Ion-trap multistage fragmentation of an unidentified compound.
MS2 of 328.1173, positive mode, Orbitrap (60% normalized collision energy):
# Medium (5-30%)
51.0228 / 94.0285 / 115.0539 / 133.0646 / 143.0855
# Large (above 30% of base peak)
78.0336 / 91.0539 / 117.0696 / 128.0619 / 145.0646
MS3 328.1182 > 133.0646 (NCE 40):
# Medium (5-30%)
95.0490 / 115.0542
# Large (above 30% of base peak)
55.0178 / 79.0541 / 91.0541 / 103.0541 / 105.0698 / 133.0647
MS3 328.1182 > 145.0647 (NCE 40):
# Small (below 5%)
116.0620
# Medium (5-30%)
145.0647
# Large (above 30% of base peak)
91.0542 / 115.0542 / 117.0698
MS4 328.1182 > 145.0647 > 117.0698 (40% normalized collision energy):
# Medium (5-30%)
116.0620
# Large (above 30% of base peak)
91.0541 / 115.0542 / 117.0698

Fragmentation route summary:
C18H18NO5+ -(C9H9NO4)-> C9H9O+
C18H18NO5+ -(C8H9NO4)-> C10H9O+ -(CO)-> C9H9+
What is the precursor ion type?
[M+H]+
Which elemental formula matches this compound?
C18H17NO5
Inferred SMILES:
O=C1OC(COc2ccccc2[N+](=O)[O-])CC1Cc1ccccc1
Which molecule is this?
3BDO
